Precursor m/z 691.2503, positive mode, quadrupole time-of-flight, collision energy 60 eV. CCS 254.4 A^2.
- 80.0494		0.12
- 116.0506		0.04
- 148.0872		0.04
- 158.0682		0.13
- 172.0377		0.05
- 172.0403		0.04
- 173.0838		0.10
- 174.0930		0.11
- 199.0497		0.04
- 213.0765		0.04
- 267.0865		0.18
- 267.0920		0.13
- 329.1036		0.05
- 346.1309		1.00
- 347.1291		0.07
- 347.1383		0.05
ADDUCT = [2M+H]+
FORMULA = C19H15N5O2
SMILES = c1c(NC(=O)c2cc(O)nc3ccccc23)cnn1Cc1ccncc1
